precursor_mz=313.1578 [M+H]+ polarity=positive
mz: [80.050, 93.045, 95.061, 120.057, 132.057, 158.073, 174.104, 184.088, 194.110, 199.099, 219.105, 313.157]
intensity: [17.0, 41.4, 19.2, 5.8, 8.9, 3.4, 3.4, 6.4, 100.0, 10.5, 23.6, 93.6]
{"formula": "C16H17FN6", "fragments": "219.105 C11H12FN4+, 194.110 C10H13FN3+, 93.045 C5H5N2+", "groups": "tertiary amine; nitrile; pyridine; pyrrolidine; pyrimidine", "smiles": "N#Cc1cccnc1NCC1CC(F)CN1Cc1cncnc1", "instrument": "Bruker timsTOF Pro 2", "collision_energy": "20/40/60 eV combined", "ccs": "170.3"}
